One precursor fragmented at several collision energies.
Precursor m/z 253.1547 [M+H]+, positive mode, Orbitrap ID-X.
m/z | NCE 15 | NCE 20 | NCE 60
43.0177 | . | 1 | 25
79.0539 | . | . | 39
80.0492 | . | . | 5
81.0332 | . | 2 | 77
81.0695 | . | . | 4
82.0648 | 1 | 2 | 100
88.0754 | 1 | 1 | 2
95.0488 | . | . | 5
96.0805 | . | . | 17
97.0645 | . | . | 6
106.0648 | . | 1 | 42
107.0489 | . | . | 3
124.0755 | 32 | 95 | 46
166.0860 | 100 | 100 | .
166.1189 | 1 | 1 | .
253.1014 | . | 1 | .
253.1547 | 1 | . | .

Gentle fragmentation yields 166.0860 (C9H12NO2+) as the main ion, while stronger fragmentation makes 82.0648 (C5H8N+) the main ion.
Question: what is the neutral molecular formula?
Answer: C13H20N2O3
Question: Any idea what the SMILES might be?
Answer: CC(=O)NCC(c1ccc(C)o1)N1CCOCC1
